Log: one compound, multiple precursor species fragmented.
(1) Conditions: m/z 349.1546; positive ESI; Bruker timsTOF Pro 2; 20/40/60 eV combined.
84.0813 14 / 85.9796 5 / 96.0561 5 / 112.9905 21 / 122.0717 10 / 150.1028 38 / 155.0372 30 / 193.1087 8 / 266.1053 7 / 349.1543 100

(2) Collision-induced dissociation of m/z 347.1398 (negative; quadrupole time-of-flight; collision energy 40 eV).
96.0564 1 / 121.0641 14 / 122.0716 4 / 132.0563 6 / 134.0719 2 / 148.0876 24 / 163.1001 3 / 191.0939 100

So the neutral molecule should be 348.1473 from 349.1546 as [M+H]+; 348.1471 from 347.1398 as [M-H]-.
1. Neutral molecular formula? C16H21ClN6O
2. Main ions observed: from the [M-H]- precursor, 191.0939 C9H11N4O-; 148.0876 C8H10N3-; 132.0563 C7H6N3-; 122.0716 C6H8N3-
3. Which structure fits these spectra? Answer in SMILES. Cc1nc(C2CCCCN2C(=O)c2nc(C(C)C)ncc2Cl)n[nH]1
